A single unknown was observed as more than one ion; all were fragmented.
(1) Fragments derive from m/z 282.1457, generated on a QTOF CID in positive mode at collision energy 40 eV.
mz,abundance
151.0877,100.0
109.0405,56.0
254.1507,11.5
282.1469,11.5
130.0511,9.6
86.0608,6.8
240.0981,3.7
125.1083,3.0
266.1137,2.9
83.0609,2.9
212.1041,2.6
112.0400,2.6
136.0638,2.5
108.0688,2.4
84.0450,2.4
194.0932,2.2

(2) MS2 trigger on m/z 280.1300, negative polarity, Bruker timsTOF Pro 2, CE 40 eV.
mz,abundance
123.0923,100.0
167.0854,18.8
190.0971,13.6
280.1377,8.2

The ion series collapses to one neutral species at 281.1384 from 282.1457 as [M+H]+; 281.1373 from 280.1300 as [M-H]-.
{"formula": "C13H19N3O4", "fragments": "from the [M-H]- precursor, 190.0971 C10H12N3O-; 123.0923 C7H11N2-", "smiles": "CC(C)c1cc(C(=O)N2CCOC(C(=O)O)C2)n(C)n1"}
